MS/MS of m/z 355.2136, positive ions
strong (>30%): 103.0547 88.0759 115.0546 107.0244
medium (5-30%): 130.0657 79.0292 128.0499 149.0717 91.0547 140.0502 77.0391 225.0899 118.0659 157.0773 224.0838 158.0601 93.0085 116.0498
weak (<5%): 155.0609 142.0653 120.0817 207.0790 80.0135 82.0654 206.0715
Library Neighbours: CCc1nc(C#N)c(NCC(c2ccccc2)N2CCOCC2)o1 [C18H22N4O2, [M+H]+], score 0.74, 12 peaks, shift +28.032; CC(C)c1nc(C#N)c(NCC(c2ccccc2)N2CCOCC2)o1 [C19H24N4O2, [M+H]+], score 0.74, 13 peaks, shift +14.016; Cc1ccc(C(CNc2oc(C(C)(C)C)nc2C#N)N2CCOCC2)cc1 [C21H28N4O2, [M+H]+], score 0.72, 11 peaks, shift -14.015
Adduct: [M+H]+
Formula: C20H26N4O2
Diagnostic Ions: 91.0547 = benzyl/tropylium, 77.0391 = phenyl
Smiles: CC(C)Cc1nc(C#N)c(NCC(c2ccccc2)N2CCOCC2)o1
Name: 2-(2-methylpropyl)-5-{[2-(morpholin-4-yl)-2-phenylethyl]amino}-1,3-oxazole-4-carbonitrile
Instrument: Bruker timsTOF Pro 2
Collision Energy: 60 eV
Ccs: 191.0
